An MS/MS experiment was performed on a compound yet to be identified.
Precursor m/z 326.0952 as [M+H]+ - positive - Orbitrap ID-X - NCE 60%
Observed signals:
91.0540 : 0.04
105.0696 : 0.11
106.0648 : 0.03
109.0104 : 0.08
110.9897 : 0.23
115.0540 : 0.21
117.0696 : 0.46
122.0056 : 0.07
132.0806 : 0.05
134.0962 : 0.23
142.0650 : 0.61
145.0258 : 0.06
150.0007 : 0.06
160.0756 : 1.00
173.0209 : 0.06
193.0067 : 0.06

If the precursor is [M+H]+, then M = 326.0952 - 1.0073 = 325.0879 Da.
Tolerance 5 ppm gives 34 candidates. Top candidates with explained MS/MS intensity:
C12H16ClN7S +0.9 ppm, 92%
C17H15N3O2S -1.8 ppm, 98%
C8H17FN7O2PS -2.1 ppm, 97%
C9H17ClFN7OS -2.7 ppm, 90%
C10H12FN9OS +3.0 ppm, 98%
Result: C17H15N3O2S (-1.8 ppm, RDBE 12). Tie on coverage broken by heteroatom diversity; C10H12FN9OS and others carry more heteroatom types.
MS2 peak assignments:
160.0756 C10H10NO+, loss of C7H6N2OS
150.0007 C7H4NOS+, loss of C10H12N2O
142.0650 C10H8N+, loss of C7H8N2O2S
134.0962 C9H12N+, loss of C8H4N2O2S
117.0696 C9H9+, loss of C8H7N3O2S
115.0540 C9H7+, loss of C8H9N3O2S
105.0696 C8H9+, loss of C9H7N3O2S
These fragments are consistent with 1-(1,2,3,4-TETRAHYDROISOQUINOLIN-2-YL)-2-[5-(THIOPHEN-3-YL)-1,3,4-OXADIAZOL-2-YL]ETHAN-1-ONE, C17H15N3O2S (O=C(Cc1nnc(-c2ccsc2)o1)N1CCc2ccccc2C1).
